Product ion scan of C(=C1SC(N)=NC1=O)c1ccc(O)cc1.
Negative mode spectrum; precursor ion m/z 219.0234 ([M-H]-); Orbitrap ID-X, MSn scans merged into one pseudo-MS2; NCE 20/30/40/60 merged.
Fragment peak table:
intermediate [5–30 %]: 219.0225 [C10H7N2O2S-] / 117.0345 [C8H5O-] / 119.0502 [C8H7O-] / 120.0038 [C7H4S-] / 150.0144 [C8H6OS-]. dominant [> 30 %]: 149.0064 [C8H5OS-] / 147.9987 [C8H4OS-] / 151.0221 [C8H7OS-].
